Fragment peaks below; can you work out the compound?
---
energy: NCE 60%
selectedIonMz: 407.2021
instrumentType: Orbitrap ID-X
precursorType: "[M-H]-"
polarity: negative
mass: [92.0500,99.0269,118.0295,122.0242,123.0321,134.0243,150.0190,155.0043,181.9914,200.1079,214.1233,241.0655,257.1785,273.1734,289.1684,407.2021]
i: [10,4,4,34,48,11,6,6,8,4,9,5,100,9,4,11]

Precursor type [M-H]-; M(neutral) = 407.2021 + 1.0073 = 408.2094 Da.
46 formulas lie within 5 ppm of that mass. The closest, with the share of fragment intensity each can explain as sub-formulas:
C20H30FN4O2P +0.8 ppm, 89%
C17H31F2N4O3P -2.0 ppm, 88%
C19H26F2N6O2 +2.1 ppm, 88%
C21H32N2O4S +2.7 ppm, 98%
C14H27ClF2N10 +4.2 ppm, 89%
With C21H32N2O4S, the peak at m/z 155.0043 becomes C6H5NO2S-; with C14H27ClF2N10 it stays unassigned.
Formula C21H32N2O4S matches the most product ion signal (+2.7 ppm, 7 rings plus double bonds).
Given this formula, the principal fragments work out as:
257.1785 C17H23NO-, loss of C4H8NO3S
241.0655 C10H13N2O3S-, loss of C11H18O
214.1233 C14H16NO-, loss of C7H15NO3S
200.1079 C13H14NO-, loss of C8H17NO3S
181.9914 C7H4NO3S-, loss of C14H27NO
155.0043 C6H5NO2S-, loss of C15H26NO2
118.0295 C7H4NO-, loss of C14H27NO3S
99.0269 C5H7S-, loss of C16H24N2O4
92.0500 C6H6N-, loss of C15H25NO4S
Annotation: CCCCC1CCC(C(=O)Nc2ccc(S(=O)(=O)N3CCOCC3)cc2)CC1, C21H32N2O4S
